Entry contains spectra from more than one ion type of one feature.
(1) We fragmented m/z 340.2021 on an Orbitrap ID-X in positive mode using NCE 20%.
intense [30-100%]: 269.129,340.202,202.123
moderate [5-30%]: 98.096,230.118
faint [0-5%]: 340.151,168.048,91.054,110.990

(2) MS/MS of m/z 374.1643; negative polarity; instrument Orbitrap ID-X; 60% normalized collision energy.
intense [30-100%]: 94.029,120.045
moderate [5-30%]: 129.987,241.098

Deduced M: 339.1948 from 340.2021 as [M+H]+; 339.1949 from 374.1643 as [M+Cl]-.
Formula	C20H25N3O2
Fragments	from the [M+H]+ precursor, 269.129 C16H17N2O2+; 98.096 C6H12N+
Name	N-(4-ETHYLPHENYL)-6-OXO-1-[2-(PYRROLIDIN-1-YL)ETHYL]-1,6-DIHYDROPYRIDINE-3-CARBOXAMIDE
Smiles	CCc1ccc(NC(=O)c2ccc(=O)n(CCN3CCCC3)c2)cc1
